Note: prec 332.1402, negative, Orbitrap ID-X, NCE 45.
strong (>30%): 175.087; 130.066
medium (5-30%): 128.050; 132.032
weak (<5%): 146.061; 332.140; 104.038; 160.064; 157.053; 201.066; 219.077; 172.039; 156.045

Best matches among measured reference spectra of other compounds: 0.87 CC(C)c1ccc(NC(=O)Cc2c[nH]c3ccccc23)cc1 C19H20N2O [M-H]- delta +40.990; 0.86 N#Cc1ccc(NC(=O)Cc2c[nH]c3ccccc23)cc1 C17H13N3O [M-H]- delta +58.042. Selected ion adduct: [M-H]-. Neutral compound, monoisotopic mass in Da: 333.1477. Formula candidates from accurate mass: C20H19N3O2 (-0.8 ppm), C10H25F2N5OS2 (+1.9 ppm), C13H16FN9O (+3.9 ppm), C17H20FN3O3 (-4.2 ppm); 22 CHNOPSFCl formulas within 5 ppm. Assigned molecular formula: C20H19N3O2. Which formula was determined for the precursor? C20H18N3O2-. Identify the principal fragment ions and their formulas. 175.087 C10H11N2O-, 146.061 C9H8NO-, 132.032 C7H4N2O-, 130.066 C9H8N-, 128.050 C9H6N-. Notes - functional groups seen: amide; benzene ring; indole. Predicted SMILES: CC(C)c1nc2cc(NC(=O)Cc3c[nH]c4ccccc34)ccc2o1.
